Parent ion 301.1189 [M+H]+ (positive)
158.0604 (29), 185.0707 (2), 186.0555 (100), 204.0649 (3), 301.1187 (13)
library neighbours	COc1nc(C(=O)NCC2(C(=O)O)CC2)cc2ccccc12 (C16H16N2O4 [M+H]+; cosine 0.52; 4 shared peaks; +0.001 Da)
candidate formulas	C8H18ClFN6O3 (+1.1 ppm), C16H16N2O4 (+2.1 ppm), C12H23F2O2PS (-2.7 ppm), C14H21O5P (-3.5 ppm), C17H17FN2S (+6.6 ppm); 42 CHNOPSFCl formulas within 10 ppm
formula	C16H16N2O4
fragments	186.0555 C11H8NO2+; 158.0604 C10H8NO+
groups	carboxylic acid, amide, benzene ring, pyridine
smiles	Cc1c(C(=O)NC2CC(C(=O)O)C2)[nH]c(=O)c2ccccc12
instrument	Bruker timsTOF Pro 2
collision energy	20 eV
ccs	174.5
